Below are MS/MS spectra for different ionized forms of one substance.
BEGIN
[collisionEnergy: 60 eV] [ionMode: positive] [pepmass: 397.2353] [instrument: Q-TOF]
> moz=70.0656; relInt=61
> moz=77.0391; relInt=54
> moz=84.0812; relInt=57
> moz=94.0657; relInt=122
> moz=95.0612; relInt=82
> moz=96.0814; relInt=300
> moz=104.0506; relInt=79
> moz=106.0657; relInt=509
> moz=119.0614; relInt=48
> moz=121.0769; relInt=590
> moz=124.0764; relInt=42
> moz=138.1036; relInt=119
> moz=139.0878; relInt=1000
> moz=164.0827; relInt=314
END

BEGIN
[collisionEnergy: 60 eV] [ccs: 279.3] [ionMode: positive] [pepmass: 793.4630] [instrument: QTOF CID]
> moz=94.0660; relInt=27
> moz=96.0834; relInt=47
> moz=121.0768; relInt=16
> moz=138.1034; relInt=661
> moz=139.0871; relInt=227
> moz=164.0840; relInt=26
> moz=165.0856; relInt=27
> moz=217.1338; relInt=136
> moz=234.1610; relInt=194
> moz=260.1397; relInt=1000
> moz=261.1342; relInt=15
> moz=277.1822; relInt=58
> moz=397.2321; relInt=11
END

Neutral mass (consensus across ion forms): 396.2280 from 397.2353 as [M+H]+, 396.2279 from 793.4630 as [2M+H]+
formula	C21H28N6O2
fragments	from the [2M+H]+ precursor, 260.1397 C14H18N3O2+; 234.1610 C13H20N3O+; 217.1338 C13H17N2O+; 139.0871 C7H11N2O+; 138.1034 C7H12N3+
smiles	O=C(CN1CCC(NC(=O)NC2CCc3[nH]cnc3C2)CC1)Nc1ccccc1
name	N-phenyl-2-(4-{[(4,5,6,7-tetrahydro-1H-1,3-benzodiazol-5-yl)carbamoyl]amino}piperidin-1-yl)acetamide
